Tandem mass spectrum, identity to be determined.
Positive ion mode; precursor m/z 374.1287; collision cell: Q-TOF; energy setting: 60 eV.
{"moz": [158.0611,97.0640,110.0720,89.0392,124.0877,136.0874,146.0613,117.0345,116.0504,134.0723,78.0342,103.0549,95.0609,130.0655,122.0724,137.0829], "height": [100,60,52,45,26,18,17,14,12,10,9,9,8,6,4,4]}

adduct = [M+H]+
formula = C17H19N5O3S
groups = sulfonamide; benzene ring
smiles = Cc1nc2n(n1)CC(NS(=O)(=O)c1ccc(-c3coc(C)n3)cc1)CC2
